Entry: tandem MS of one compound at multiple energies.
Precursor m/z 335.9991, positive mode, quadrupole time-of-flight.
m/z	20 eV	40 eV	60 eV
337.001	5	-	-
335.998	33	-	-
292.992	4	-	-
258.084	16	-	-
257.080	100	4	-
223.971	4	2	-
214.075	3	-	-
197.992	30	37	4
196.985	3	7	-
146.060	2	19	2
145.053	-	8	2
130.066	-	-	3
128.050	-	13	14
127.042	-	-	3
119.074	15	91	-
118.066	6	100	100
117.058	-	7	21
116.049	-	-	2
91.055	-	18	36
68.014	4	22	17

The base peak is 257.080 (C13H11N3O3+) when the collision energy is low and 118.066 (C8H8N+) when it is high.
1. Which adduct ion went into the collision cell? [M+H]+
2. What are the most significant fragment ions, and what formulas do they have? 257.080 C13H11N3O3+; 197.992 C8H9BrN+; 146.060 C9H8NO+; 128.050 C9H6N+; 119.074 C8H9N+; 118.066 C8H8N+; 117.058 C8H7N+; 91.055 C7H7+
3. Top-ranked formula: C13H10BrN3O3
4. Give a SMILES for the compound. NC(=O)c1cc(C(=O)N2CCc3cccc(Br)c32)on1
5. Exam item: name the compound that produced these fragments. 5-(7-bromo-2,3-dihydro-1H-indole-1-carbonyl)-1,2-oxazole-3-carboxamide
